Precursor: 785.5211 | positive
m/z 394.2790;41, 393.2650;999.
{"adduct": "[2M+H]+", "formula": "C24H32N4O", "precursor_ion": "C48H65N8O2+", "instrument": "Bruker timsTOF Pro 2", "collision_energy": "40 eV", "ccs": "290.6"}
